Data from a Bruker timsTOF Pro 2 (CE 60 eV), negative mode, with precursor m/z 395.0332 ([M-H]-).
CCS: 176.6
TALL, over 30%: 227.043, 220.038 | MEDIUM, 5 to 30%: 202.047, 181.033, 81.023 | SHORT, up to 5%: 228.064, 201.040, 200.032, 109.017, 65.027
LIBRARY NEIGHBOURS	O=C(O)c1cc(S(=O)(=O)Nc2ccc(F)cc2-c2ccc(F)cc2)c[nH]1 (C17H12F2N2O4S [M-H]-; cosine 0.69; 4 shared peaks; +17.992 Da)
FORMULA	C17H11F3N2O4S
PRECURSOR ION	C17H10F3N2O4S-
FRAGMENTS	220.038 C12H5F3N-, 202.047 C12H6F2N-, 200.032 C12H4F2N-, 109.017 C5H3NO2-
SMILES	O=C(O)c1cc(S(=O)(=O)Nc2ccccc2-c2cc(F)c(F)c(F)c2)c[nH]1
